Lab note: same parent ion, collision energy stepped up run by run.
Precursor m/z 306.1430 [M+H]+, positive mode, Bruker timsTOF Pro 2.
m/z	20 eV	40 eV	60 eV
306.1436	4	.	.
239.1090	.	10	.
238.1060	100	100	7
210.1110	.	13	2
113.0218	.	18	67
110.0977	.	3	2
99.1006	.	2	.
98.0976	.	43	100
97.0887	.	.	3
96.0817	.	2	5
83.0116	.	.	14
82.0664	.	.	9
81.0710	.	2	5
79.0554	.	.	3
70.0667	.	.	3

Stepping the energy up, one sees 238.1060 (C10H15F3NO2+) lose its lead to 98.0976 (C6H12N+).
{"fragments": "238.1060 C10H15F3NO2+; 210.1110 C9H15F3NO+; 113.0218 C3H4F3O+; 98.0976 C6H12N+; 83.0116 C4H3O2+", "formula": "C13H18F3N3O2", "smiles": "O=C(COCC(F)(F)F)N1CCCCC1Cn1cccn1"}
